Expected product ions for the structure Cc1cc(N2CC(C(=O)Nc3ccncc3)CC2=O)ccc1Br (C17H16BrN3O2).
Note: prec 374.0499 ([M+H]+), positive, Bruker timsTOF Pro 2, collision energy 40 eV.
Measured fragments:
197.9916|201
189.0663|56
177.0662|319
149.0714|999
121.0405|33
96.0454|241
95.0613|305
